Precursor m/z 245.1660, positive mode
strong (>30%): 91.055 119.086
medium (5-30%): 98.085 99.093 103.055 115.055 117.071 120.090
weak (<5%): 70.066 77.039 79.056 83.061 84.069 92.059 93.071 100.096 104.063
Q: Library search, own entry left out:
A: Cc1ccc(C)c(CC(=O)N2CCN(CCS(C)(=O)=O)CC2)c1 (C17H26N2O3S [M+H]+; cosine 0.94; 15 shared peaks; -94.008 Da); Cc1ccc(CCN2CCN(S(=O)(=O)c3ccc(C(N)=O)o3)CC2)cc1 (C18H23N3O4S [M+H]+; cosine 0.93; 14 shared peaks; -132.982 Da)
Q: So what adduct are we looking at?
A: [M+H-H2O]+
Q: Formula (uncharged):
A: C15H22N2O2
Q: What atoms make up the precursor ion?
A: C15H21N2O+
Q: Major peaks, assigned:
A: 119.086 C9H11+; 117.071 C9H9+; 103.055 C8H7+; 99.093 C5H11N2+; 91.055 C7H7+
Q: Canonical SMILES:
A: Cc1cccc(OCCC(=O)N2CCC(N)C2)c1C
Q: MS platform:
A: Bruker timsTOF Pro 2
Q: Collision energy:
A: 40 eV
Q: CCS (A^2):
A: 178.8
